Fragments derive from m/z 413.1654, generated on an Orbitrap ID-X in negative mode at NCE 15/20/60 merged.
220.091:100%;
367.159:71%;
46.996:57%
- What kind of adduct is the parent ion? [M+HCOO]-
- What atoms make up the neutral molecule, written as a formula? C20H24N4OS
- Output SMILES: CSCCC(NC(=O)NCCc1ccccc1)c1nc2ccccc2[nH]1
